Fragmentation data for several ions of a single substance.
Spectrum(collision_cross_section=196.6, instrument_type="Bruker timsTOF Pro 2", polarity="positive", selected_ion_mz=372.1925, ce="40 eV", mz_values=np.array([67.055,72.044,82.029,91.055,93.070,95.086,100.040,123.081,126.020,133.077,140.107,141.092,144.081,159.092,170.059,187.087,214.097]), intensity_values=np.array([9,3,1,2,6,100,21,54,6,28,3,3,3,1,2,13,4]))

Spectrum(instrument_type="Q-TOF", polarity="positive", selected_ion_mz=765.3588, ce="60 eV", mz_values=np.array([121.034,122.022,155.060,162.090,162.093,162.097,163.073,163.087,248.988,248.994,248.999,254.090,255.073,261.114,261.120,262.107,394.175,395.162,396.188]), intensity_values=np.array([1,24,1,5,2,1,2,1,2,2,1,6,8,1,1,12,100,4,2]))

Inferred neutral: 371.1852 from 372.1925 as [M+H]+, 371.1848 from 765.3588 as [2M+Na]+
Formula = C20H25N3O4
Fragments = from the [M+H]+ precursor, 187.087 C11H11N2O+, 133.077 C8H9N2+, 123.081 C8H11O+, 100.040 C4H6NO2+, 95.086 C7H11+
Smiles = Cc1ccc(-c2noc(CCC(=O)NC3CCCCCC3C(=O)O)n2)cc1
